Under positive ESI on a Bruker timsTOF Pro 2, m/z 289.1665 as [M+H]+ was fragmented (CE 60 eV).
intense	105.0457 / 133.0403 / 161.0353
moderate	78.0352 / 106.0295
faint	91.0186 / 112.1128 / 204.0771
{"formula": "C15H20N4O2", "smiles": "Nc1nc2cc(C(=O)NCCN3CCCCC3)ccc2o1", "name": "2-amino-N-[2-(piperidin-1-yl)ethyl]-1,3-benzoxazole-5-carboxamide"}
